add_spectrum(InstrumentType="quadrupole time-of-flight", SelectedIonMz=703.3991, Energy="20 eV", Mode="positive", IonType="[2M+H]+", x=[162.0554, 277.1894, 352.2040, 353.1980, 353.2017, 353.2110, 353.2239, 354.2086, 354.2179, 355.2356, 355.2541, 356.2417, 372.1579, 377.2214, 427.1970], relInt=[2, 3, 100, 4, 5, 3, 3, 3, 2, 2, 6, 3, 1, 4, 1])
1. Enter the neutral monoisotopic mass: 351.1947
2. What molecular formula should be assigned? C21H25N3O2
3. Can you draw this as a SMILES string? CC(=O)Nc1ccc(C(=O)N2CCN(c3cccc(C)c3C)CC2)cc1
